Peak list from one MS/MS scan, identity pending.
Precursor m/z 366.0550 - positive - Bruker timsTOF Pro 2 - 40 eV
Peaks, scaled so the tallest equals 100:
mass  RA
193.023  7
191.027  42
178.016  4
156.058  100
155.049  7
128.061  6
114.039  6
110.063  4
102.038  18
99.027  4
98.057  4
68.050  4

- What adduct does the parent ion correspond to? [M+H]+
- Which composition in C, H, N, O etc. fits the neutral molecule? C17H16ClNO4S
- Propose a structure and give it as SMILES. O=C(O)C1(NC(=O)COc2ccc(Cl)c3ccccc23)CCSC1
- Molecule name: 3-{2-[(4-chloronaphthalen-1-yl)oxy]acetamido}thiolane-3-carboxylic acid
